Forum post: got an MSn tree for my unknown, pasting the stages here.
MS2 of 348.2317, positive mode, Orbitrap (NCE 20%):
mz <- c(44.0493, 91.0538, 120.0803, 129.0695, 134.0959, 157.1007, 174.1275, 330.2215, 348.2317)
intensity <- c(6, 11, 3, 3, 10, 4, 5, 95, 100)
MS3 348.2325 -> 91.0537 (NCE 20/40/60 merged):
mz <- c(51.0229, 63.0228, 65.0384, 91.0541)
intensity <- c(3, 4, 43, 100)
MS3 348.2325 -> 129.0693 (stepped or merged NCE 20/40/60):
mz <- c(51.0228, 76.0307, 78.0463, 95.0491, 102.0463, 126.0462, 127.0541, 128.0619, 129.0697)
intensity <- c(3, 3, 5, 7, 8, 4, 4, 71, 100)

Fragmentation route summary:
C24H30NO+ -(C17H23NO)-> C7H7+
C24H30NO+ -(C14H21NO)-> C10H9+
- Which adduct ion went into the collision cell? [M+H]+
- Molecular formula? C24H29NO
- Molecule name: 5-[benzyl(methyl)amino]-1-cyclopentyl-1-phenylpent-3-yn-1-ol
- Connectivity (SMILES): CN(CC#CCC(O)(c1ccccc1)C1CCCC1)Cc1ccccc1
